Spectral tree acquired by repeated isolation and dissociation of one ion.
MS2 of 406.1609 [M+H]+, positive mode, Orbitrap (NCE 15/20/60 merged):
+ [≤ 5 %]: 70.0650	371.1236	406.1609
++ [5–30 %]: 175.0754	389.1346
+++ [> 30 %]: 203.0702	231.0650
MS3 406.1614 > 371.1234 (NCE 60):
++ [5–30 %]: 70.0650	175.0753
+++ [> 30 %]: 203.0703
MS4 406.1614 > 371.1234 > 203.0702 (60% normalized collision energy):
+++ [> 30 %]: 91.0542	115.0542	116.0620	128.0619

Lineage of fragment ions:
C19H24N3O7+ -(H5NO)-> C19H19N2O6+ -(C7H8N2O3)-> C12H11O3+
{"formula": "C19H23N3O7", "smiles": "c1c(C)cc2oc(=O)c(CC(=O)NC(CCCNC(N)=O)C(=O)O)c(C)c2c1O", "name": "EiM07-28518"}
